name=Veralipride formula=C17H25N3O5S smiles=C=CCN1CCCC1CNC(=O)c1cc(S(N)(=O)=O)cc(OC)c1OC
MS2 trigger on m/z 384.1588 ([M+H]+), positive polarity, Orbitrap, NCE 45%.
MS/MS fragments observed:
55.0540 / 4 C4H7+
70.0648 / 20 C4H8N+
82.0648 / 7 C5H8N+
84.0804 / 2 C5H10N+
96.0805 / 5 C6H10N+
110.0961 / 12 C7H12N+
124.1118 / 100 C8H14N+
244.0278 / 56 C9H10NO5S+
